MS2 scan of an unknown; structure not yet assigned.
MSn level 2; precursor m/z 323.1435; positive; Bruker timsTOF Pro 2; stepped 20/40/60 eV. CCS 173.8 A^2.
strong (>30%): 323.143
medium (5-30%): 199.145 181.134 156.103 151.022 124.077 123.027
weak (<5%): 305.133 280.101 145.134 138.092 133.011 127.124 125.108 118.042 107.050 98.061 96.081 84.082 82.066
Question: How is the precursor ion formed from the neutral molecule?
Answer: [M+H]+
Question: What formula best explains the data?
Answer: C16H22N2O3S
Question: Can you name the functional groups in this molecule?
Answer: amide, alcohol, tertiary amine, thioether, benzene ring, piperazine
Question: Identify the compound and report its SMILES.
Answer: CC(O)CN1CCN(C(=O)C2CSc3ccccc3O2)CC1
Question: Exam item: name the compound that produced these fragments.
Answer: 1-[4-(2,3-dihydro-1,4-benzoxathiine-2-carbonyl)piperazin-1-yl]propan-2-ol
